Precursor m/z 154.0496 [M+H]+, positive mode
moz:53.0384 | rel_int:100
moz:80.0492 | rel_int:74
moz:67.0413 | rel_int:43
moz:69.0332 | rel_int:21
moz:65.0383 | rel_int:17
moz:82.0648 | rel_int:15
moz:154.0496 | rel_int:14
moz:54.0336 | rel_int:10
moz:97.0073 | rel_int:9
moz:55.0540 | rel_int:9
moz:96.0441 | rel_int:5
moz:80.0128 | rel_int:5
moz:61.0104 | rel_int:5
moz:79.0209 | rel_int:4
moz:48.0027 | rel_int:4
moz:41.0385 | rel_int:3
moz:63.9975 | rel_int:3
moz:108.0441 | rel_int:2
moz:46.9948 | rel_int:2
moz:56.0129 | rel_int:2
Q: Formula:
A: C7H7NO3
Q: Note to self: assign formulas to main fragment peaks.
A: 96.0441 C5H6NO+; 82.0648 C5H8N+; 80.0492 C5H6N+; 80.0128 C4H2NO+; 67.0413 C4H5N+; 54.0336 C3H4N+; 41.0385 C3H5+
Q: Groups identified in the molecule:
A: carboxylic acid
Q: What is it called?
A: 5-Cyclopropyloxazole-2-carboxylic acid
Q: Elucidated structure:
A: O=C(O)c1ncc(C2CC2)o1
Q: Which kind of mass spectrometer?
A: Orbitrap ID-X
Q: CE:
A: NCE 45%
